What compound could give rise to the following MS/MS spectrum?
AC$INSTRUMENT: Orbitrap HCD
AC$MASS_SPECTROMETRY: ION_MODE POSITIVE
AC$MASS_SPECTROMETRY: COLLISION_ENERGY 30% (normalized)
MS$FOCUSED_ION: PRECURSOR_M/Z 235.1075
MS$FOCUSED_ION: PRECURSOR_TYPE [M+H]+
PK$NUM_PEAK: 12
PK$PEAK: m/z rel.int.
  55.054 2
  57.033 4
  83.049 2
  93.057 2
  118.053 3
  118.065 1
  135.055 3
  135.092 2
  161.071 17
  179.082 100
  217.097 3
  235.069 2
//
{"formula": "C12H14N2O3", "groups": "carboxylic acid, lactam, aniline nitrogen, benzene ring", "smiles": "c1c(C(=O)O)ccc2c1NC(=O)C(C)C(C)N2"}
